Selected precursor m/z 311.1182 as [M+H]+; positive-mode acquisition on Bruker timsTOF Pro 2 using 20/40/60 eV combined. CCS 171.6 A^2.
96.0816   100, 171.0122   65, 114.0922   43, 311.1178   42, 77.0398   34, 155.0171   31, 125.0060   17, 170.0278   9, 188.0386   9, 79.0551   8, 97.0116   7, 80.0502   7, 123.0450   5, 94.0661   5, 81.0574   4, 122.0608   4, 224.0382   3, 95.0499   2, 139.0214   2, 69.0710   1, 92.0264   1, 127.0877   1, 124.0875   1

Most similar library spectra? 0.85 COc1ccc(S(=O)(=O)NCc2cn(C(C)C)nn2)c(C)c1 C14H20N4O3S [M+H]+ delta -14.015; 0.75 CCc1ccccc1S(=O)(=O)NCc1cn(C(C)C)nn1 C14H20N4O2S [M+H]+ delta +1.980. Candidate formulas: C11H23N2O4PS (-2.2 ppm), C13H18N4O3S (+3.1 ppm), C12H20ClFN2O4 (+4.4 ppm), C12H21Cl2FN4 (-5.8 ppm), C8H16F2N8OS (-8.6 ppm); 46 CHNOPSFCl formulas within 10 ppm. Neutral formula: C13H18N4O3S. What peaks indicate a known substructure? 77.0398 = phenyl. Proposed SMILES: CCCn1cc(CNS(=O)(=O)c2ccccc2OC)nn1. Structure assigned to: 2-methoxy-N-[(1-propyl-1H-1,2,3-triazol-4-yl)methyl]benzene-1-sulfonamide.
